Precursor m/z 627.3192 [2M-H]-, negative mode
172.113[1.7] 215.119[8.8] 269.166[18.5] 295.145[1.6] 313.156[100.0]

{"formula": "C18H22N2O3", "smiles": "CC(C)(C)c1ccc2cc(C(=O)N3CCC(C(=O)O)C3)[nH]c2c1", "name": "1-(6-tert-butyl-1H-indole-2-carbonyl)pyrrolidine-3-carboxylic acid", "instrument": "Bruker timsTOF Pro 2", "collision_energy": "20/40/60 eV combined", "ccs": "248.2"}
